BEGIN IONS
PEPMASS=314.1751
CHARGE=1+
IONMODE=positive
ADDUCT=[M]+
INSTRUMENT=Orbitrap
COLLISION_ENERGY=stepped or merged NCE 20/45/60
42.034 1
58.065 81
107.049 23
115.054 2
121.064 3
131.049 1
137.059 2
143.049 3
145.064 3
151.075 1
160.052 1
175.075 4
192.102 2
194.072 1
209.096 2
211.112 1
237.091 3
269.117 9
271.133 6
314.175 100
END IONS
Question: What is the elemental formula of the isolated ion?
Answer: C19H24NO3+
Question: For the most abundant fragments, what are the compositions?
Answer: 269.117 C17H17O3+, 107.049 C7H7O+, 58.065 C3H8N+
Question: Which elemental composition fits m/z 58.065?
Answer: C3H8N+
Question: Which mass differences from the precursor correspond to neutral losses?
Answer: C2H7N (dimethylamine or ethylamine) to 269.117
Question: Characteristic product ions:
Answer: 107.049 = hydroxybenzyl, 58.065 = dimethyliminium
Question: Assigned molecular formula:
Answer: C19H24NO3+
Question: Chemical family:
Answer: Organoheterocyclic compounds > Isoquinolines and derivatives
Question: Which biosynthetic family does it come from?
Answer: Alkaloids > Tyrosine alkaloids > Isoquinoline alkaloids
Question: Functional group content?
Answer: phenol; methoxy; quaternary ammonium; benzene ring
Question: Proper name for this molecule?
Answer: Magnocurarine
Question: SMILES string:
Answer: COc1cc2c(cc1O)C(Cc1ccc(O)cc1)[N+](C)(C)CC2
Question: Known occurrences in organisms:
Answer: Lindera megaphylla, Lindera angustifolia
